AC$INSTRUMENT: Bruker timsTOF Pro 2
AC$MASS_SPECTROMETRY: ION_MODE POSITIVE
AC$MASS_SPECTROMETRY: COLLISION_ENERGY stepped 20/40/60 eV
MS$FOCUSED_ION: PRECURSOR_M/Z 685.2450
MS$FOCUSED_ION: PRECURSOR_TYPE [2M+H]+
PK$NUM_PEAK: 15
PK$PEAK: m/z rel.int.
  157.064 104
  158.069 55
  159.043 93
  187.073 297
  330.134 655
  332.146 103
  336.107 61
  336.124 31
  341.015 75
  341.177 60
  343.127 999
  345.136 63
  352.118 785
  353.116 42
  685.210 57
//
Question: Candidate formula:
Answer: C16H17F3N2O3
Question: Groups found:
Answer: amide; imide; benzene ring; trifluoromethyl
Question: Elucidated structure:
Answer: CC(C)(NC(=O)CC1CC(=O)NC1=O)c1cccc(C(F)(F)F)c1
